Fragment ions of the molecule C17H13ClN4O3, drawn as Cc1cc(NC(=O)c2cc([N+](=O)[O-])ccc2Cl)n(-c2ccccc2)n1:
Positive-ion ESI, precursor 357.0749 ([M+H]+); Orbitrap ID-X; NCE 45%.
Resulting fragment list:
133.076	4
137.987	30	C7H3ClO+
138.995	6	C7H4ClO+
154.989	6
169.977	10
172.087	6	C10H10N3+
173.095	3
174.103	10	C10H12N3+
175.087	19
183.980	100	C7H3ClNO3+
283.088	8	C16H14ClN3+
311.082	21	C17H14ClN3O+
